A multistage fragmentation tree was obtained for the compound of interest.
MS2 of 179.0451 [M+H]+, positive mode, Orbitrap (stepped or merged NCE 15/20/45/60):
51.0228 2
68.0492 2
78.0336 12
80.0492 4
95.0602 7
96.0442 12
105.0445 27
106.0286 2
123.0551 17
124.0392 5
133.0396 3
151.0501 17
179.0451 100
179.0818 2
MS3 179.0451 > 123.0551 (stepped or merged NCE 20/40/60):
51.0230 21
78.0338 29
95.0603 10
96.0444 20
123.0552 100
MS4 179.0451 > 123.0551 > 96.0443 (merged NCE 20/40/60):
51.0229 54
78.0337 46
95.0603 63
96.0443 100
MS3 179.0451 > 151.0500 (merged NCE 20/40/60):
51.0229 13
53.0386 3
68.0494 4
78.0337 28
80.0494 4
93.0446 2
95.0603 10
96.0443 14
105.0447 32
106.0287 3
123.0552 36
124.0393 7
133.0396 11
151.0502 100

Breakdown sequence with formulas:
C8H7N2O3+ -(C2O2)-> C6H7N2O+ -(CHN)-> C5H6NO+
C8H7N2O3+ -(CO)-> C7H7N2O2+
formula: C8H6N2O3
smiles: O=C1Cc2c(C(=O)O)ccnc2N1
